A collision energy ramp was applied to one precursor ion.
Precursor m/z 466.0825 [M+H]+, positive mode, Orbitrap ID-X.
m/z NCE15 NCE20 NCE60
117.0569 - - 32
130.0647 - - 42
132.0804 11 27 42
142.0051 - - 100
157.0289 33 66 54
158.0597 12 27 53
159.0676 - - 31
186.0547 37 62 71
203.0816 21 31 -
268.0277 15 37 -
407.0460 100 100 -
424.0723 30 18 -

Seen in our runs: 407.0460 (C18H16ClN2O5S+) tops the low-energy scan, 142.0051 (C6H5ClNO+) tops the high-energy scan.
fragments	424.0723 C18H19ClN3O5S+, 407.0460 C18H16ClN2O5S+, 203.0816 C11H11N2O2+, 186.0547 C11H8NO2+, 142.0051 C6H5ClNO+
formula	C20H20ClN3O6S
name	N-(4-{3-[(5-CHLORO-2-METHOXYPHENYL)SULFAMOYL]-4-METHOXYPHENYL}-3-METHYL-1,2-OXAZOL-5-YL)ACETAMIDE
smiles	COc1ccc(Cl)cc1NS(=O)(=O)c1cc(-c2c(C)noc2NC(C)=O)ccc1OC
